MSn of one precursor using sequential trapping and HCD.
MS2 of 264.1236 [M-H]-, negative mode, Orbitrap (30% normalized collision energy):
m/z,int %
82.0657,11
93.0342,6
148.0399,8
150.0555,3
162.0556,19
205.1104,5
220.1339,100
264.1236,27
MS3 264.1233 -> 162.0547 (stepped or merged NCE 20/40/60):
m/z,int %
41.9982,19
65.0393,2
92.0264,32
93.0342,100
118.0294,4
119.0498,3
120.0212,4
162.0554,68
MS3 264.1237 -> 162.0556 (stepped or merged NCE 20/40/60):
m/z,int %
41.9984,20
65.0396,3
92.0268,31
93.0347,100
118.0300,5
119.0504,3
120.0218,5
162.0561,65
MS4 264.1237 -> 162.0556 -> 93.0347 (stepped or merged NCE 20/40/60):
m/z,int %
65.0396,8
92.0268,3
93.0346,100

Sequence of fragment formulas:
C14H18NO4- -(C5H10O2)-> C9H8NO2- -(C3H3NO)-> C6H5O-
Q: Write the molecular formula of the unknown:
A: C14H19NO4
Q: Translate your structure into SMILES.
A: COc1ccc(C(=O)NC(CC(C)C)C(=O)O)cc1
